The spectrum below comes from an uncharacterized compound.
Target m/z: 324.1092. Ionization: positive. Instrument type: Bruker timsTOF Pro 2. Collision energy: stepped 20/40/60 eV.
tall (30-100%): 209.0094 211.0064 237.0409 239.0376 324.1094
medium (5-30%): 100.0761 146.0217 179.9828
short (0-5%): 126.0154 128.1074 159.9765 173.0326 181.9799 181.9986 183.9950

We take [M+H]+, so the intact neutral weighs 324.1092 - 1.0073 = 323.1019 Da.
Accurate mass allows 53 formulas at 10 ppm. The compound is C13H17ClF3N3O (+2.2 ppm, 5 rings plus double bonds).
How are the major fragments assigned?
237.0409 C9H9ClF3N2+, loss of morpholine (C4H9NO)
209.0094 C7H5ClF3N2+, loss of C6H13NO
179.9828 C6H2ClF3N+, loss of C7H16N2O
146.0217 C6H3F3N+, loss of C7H15ClN2O
100.0761 C5H10NO+, loss of C8H8ClF3N2; methylene-morpholinium
Annotation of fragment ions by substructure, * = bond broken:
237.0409 *CCCNc1ncc(C(F)(F)F)cc1Cl
209.0094 *CNc1ncc(C(F)(F)F)cc1Cl
179.9828 *c1ncc(C(F)(F)F)cc1Cl
146.0217 *c1cc(C(F)(F)F)cnc1*
Identified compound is 3-chloro-N-[3-(morpholin-4-yl)propyl]-5-(trifluoromethyl)pyridin-2-amine; C13H17ClF3N3O; FC(F)(F)c1cnc(NCCCN2CCOCC2)c(Cl)c1
